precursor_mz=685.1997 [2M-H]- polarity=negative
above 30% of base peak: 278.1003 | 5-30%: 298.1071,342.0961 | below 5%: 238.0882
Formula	C16H16F3NO4
Name	1-(3,4-dihydro-2H-1-benzopyran-4-carbonyl)-3-(trifluoromethyl)pyrrolidine-3-carboxylic acid
Smiles	O=C(C1CCOc2ccccc21)N1CCC(C(=O)O)(C(F)(F)F)C1
Instrument	Bruker timsTOF Pro 2
Collision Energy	40 eV
Ccs	243.0
